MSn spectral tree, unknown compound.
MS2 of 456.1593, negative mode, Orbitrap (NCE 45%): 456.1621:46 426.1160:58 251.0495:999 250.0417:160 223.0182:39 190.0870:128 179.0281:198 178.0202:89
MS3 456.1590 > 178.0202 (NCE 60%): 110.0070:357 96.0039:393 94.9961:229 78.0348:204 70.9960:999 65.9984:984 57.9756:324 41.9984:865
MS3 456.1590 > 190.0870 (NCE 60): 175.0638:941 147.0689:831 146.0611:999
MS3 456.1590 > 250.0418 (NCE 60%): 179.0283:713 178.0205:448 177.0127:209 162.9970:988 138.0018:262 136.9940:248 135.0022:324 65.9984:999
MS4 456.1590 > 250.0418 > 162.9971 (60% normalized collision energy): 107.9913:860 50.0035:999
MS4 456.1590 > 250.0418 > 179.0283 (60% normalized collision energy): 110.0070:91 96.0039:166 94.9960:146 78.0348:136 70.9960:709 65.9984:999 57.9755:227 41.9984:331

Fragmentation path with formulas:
C23H26N3O5S- -(C15H20NO4)-> C8H6N2OS-
C23H26N3O5S- -(C12H14N2O3S)-> C11H12NO2-
- Name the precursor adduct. [M-H]-
- What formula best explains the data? C23H27N3O5S
- Which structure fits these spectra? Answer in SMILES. CCOC(=O)c1sc2nc(CN3CCc4cc(OC)c(OC)cc4C3C)[nH]c(=O)c2c1C
